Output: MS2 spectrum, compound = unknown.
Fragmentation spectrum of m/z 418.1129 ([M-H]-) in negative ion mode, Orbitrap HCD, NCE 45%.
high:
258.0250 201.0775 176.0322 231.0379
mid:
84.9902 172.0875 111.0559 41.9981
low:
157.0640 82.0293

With [M-H]- as the ion type, we get M = 418.1129 + 1.0073 = 419.1202.
5 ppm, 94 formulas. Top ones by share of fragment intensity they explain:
C19H16F3N5O3 -0.8 ppm, 100%
C10H18F4N9O3P -1.1 ppm, 100%
C14H17ClF3N9O +1.2 ppm, 100%
Parsimony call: C19H16F3N5O3 (-0.8 ppm, RDBE 13) beats C10H18F4N9O3P, which covers the fragments equally but needs more heteroatom kinds.
MS2 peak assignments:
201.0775 C10H9N4O-, loss of C9H6F3NO2
84.9902 CF3O-, loss of C18H15N5O2
41.9981 CNO-, loss of C18H15F3N4O2; cyanate
Fragment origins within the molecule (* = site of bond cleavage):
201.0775 *n1nc(-c2cccnc2)n(C2CC2)c1=O
84.9902 *OC(F)(F)F
Output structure c1(OC(F)(F)F)ccc(NC(=O)Cn2nc(-c3cccnc3)n(C3CC3)c2=O)cc1, formula C19H16F3N5O3.
